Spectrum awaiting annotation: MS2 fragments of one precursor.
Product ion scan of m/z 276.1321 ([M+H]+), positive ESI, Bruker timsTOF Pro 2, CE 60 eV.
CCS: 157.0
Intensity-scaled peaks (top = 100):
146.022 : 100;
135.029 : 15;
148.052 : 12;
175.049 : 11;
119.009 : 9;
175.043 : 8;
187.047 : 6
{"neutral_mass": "275.1245", "precursor_ion": "C12H17F3N3O+", "fragments": "187.047 C8H6F3N2+; 175.049 C7H6F3N2+; 146.022 C6H3F3N+", "formula": "C12H16F3N3O", "rdbe": "5", "groups": "amide; aniline nitrogen; pyridine; trifluoromethyl", "smiles": "CCNC(=O)CN(CC)c1cc(C(F)(F)F)ccn1"}
